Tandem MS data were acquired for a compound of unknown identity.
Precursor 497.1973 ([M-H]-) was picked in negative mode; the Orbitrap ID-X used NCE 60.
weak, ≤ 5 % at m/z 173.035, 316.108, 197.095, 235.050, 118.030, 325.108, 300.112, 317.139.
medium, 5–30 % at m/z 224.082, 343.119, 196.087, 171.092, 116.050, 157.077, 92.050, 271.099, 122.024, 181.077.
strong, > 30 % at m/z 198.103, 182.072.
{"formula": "C32H26N4O2", "rdbe": "22", "class": "Benzene and substituted derivatives / Anilides", "name": "Conivaptan", "smiles": "c1cc(NC(=O)c2ccccc2-c2ccccc2)ccc1C(=O)N1CCc2[nH]c(C)nc2-c2ccccc21"}
